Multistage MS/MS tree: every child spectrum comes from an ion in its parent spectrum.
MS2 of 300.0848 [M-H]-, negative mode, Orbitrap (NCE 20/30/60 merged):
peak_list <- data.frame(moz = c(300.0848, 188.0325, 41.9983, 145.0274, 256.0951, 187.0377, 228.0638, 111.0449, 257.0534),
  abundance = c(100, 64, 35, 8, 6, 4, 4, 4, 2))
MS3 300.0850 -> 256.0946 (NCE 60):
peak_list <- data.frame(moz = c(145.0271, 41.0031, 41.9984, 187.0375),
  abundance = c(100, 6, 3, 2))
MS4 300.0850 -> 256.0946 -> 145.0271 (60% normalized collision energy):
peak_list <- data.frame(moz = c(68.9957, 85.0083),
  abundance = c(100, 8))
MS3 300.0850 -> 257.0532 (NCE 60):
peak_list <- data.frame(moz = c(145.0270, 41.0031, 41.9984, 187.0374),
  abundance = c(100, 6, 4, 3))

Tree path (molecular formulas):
C14H13F3NO3- -(CO2)-> C13H13F3NO- -(C6H9NO)-> C7H4F3-
Q: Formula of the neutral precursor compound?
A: C14H14F3NO3
Q: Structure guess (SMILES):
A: C(C(=O)O)C1(NC(=O)c2cccc(C(F)(F)F)c2)CCC1
